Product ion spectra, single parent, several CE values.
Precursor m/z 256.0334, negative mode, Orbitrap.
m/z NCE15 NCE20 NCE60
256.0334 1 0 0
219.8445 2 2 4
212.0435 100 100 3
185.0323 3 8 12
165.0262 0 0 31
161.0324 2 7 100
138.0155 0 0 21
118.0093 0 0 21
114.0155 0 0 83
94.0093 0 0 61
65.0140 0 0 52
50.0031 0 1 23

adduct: [M-H]-
fragments: 212.0435 C9H5F3N3-, 65.0140 C3HN2-, 50.0031 C3N-
formula: C10H6F3N3O2
smiles: O=C(O)c1ccn(-c2ccc(C(F)(F)F)cn2)n1
